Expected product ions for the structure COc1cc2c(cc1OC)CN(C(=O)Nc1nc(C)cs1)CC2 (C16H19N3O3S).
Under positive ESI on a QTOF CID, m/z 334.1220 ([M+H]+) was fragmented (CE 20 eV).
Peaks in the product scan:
(141.0121,0.355)  (165.0923,0.054)  (194.1179,1.000)  (220.0976,0.640)  (334.1223,0.661)
CCS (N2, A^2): 251.9
